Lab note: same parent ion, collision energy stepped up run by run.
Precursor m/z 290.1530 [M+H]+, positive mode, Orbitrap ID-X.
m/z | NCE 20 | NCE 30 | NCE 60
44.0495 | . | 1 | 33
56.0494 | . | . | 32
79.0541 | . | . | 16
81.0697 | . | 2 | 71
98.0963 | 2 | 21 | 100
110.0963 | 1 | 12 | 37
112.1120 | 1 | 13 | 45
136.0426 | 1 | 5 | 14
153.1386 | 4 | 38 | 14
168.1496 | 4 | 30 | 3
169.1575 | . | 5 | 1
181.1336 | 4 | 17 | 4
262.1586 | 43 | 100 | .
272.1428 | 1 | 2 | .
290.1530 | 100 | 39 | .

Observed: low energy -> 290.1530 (C12H24N3O3S+) base peak; high energy -> 98.0963 (C6H12N+) base peak.
What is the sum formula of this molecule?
C12H23N3O3S
SMILES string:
CCS(=O)(=O)NCCN1CC(=O)NC2CCCCC21
